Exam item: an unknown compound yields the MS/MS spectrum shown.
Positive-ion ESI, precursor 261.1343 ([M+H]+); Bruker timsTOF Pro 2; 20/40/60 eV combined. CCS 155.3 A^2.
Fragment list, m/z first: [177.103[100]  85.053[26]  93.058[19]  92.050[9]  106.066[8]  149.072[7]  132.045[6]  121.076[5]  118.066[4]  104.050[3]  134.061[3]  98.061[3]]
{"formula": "C13H16N4O2", "groups": "tertiary amine, pyridine, morpholine", "smiles": "Cc1noc(C2COCCN2Cc2ccccn2)n1"}
